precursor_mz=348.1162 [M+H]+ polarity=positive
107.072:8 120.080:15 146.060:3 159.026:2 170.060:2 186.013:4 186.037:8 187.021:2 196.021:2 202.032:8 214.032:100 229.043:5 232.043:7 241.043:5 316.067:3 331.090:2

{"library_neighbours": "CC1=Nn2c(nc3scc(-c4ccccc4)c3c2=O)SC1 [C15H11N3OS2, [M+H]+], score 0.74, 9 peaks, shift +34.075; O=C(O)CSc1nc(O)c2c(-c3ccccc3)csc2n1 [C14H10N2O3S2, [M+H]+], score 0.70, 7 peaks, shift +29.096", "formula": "C20H17N3OS", "fragments": "241.043 C13H9N2OS+, 120.080 C8H10N+, 107.072 C7H9N+", "name": "5-phenyl-2-(3-toluidinomethyl)thieno[2,3-d]pyrimidin-4(3H)-one", "smiles": "Cc1cccc(NCc2nc3scc(-c4ccccc4)c3c(=O)[nH]2)c1", "instrument": "Orbitrap ID-X", "collision_energy": "NCE 60"}
